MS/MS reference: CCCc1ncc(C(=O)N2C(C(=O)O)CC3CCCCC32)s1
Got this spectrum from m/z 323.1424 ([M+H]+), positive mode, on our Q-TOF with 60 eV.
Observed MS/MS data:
79.0547 225
81.0705 162
91.0548 89
95.0860 82
96.0446 70
99.0141 999
105.0706 85
122.0971 99
124.1130 80
126.0380 218
127.0454 118
128.0536 716
